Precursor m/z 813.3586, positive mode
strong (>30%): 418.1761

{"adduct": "[2M+Na]+", "formula": "C22H25N3O4", "instrument": "Bruker timsTOF Pro 2", "collision_energy": "40 eV", "ccs": "286.9"}
